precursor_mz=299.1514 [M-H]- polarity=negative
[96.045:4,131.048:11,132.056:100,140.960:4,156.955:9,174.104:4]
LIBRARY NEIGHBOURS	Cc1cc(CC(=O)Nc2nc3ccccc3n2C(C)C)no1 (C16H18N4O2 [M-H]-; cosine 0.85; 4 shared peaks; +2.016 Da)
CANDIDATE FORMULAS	C16H20N4O2 (+0.2 ppm), C11H21ClN8 (+3.0 ppm), C10H26Cl2N6 (-3.1 ppm), C13H21FN4O3 (-3.6 ppm); 13 CHNOPSFCl formulas within 5 ppm
FORMULA	C16H20N4O2
SMILES	CCCn1c(NC(=O)C2CCCC(=O)N2)nc2ccccc21
INSTRUMENT	Orbitrap ID-X
COLLISION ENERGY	NCE 60%
